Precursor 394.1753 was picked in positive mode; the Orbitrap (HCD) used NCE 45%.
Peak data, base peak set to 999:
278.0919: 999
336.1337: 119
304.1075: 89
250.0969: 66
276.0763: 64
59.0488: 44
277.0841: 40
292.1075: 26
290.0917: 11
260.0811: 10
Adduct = [M+H]+
Formula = C22H23N3O4
Smiles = C#Cc1cccc(Nc2ncnc3cc(OCCOC)c(OCCOC)cc23)c1
Name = Erlotinib
